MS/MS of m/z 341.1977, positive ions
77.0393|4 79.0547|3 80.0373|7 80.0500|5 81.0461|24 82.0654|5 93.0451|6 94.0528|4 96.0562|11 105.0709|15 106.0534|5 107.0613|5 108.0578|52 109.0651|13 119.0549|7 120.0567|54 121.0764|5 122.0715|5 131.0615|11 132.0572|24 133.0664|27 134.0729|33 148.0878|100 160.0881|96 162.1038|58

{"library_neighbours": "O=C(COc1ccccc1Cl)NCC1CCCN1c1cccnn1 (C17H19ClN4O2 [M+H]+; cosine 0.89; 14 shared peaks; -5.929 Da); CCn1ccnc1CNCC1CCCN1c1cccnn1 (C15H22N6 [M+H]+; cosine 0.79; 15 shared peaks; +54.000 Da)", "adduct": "[M+H]+", "neutral_mass": "340.1899", "formula": "C19H24N4O2", "precursor_ion": "C19H25N4O2+", "fragments": "162.1038 C9H12N3+; 160.0881 C9H10N3+; 148.0878 C8H10N3+; 134.0729 C7H8N3+; 133.0664 C9H9O+; 132.0572 C7H6N3+; 120.0567 C6H6N3+; 108.0578 C5H6N3+", "smiles": "Cc1cccc(C)c1OCC(=O)NCC1CCCN1c1cccnn1", "instrument": "Bruker timsTOF Pro 2", "collision_energy": "60 eV", "ccs": "186.9"}
